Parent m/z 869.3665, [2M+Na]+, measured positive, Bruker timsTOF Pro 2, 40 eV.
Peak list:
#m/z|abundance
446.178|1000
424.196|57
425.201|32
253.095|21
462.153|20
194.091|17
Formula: C20H24F3N5O2
Smiles: Cn1cc(CN(C)C(=O)NC2CCCN(C(=O)c3ccccc3)C2)c(C(F)(F)F)n1
